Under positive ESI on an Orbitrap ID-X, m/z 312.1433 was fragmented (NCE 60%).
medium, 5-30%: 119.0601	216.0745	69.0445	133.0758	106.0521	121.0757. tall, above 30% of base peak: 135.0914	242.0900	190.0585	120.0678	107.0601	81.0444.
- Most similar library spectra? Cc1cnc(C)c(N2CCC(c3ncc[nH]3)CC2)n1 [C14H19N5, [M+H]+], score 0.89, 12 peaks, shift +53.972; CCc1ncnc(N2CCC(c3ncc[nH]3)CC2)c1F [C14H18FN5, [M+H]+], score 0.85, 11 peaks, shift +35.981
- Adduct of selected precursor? [M+H]+
- Give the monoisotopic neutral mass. 311.1358
- Formula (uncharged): C14H16F3N5
- Structure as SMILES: C1CC(c2ncc[nH]2)CCN1c1nc(C)cc(C(F)(F)F)n1
